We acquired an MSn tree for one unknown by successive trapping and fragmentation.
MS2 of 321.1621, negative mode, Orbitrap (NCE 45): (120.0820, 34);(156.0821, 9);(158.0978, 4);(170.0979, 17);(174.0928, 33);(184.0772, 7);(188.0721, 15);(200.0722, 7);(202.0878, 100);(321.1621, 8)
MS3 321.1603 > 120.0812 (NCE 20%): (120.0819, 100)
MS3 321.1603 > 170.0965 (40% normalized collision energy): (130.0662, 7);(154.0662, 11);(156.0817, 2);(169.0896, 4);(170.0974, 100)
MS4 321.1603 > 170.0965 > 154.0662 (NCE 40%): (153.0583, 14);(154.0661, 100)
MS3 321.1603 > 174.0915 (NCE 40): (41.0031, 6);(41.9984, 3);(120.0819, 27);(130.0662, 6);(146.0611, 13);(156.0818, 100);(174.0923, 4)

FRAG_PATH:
C20H21N2O2- -(C12H11NO2)-> C8H10N-
C20H21N2O2- -(C8H9NO2)-> C12H12N- -(CH4)-> C11H8N-
C20H21N2O2- -(C9H9NO)-> C11H12NO-
1. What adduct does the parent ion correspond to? [M-H]-
2. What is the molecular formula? C20H22N2O2
3. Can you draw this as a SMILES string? Cc1cccc(C)c1NC(=O)C1CC(=O)N(Cc2ccccc2)C1
